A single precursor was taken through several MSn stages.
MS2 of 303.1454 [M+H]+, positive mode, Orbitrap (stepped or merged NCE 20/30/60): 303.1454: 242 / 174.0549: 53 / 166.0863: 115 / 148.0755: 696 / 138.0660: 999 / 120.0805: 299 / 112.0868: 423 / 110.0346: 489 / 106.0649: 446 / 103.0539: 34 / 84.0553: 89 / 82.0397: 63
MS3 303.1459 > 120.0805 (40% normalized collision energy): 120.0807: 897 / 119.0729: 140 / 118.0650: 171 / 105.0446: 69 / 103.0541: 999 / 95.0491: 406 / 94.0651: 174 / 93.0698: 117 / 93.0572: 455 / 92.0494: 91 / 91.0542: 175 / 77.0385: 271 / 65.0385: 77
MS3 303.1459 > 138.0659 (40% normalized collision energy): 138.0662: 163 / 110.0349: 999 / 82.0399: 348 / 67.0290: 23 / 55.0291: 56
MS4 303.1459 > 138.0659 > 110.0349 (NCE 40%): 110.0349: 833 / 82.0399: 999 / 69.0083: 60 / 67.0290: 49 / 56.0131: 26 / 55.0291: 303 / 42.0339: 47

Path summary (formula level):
C15H19N4O3+ -(C7H9N3O3)-> C8H10N+
C15H19N4O3+ -(C9H11NO2)-> C6H8N3O+ -(C2H4)-> C4H4N3O+
Give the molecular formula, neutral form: C15H18N4O3. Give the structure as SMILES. N(C(=O)Nc1ccn(CC)n1)c1cccc(CCC(=O)O)c1.
